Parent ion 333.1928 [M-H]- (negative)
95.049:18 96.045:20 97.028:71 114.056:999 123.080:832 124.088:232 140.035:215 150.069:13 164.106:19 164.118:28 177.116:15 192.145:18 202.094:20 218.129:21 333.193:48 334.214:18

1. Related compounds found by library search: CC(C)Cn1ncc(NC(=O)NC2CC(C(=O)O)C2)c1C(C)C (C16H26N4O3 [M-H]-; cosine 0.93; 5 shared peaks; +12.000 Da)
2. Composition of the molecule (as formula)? C17H26N4O3
3. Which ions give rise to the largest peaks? 140.035 C6H6NO3-, 124.088 C6H10N3-, 114.056 C5H8NO2-, 97.028 C5H5O2-
4. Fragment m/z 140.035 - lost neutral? C11H19N3
5. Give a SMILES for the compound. C1CCC(n2ncc(NC(=O)NC3CC(C(=O)O)C3)c2CCC)C1
6. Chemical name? (1r,3r)-3-{[(1-cyclopentyl-5-propyl-1H-pyrazol-4-yl)carbamoyl]amino}cyclobutane-1-carboxylic acid
7. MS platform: Bruker timsTOF Pro 2
8. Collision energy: 40 eV
9. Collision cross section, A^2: 193.5
